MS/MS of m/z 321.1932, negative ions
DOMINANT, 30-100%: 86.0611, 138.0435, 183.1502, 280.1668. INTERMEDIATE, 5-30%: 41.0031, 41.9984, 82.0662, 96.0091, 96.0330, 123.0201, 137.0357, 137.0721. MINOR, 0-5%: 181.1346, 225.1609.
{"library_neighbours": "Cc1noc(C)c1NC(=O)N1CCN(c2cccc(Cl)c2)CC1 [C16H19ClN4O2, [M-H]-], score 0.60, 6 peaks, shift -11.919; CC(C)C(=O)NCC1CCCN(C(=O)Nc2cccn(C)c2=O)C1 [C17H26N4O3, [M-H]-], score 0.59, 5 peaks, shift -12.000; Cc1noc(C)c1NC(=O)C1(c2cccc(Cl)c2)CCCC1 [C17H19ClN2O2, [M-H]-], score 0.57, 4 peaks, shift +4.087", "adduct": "[M-H]-", "formula": "C16H26N4O3", "neutral_losses": "C2H3N (acetonitrile) to 280.1668", "smiles": "Cc1noc(C)c1NC(=O)N1CCCC(CNC(=O)C(C)C)C1", "instrument": "Orbitrap ID-X, MSn scans merged into one pseudo-MS2", "collision_energy": "merged NCE 20/30/40/60"}
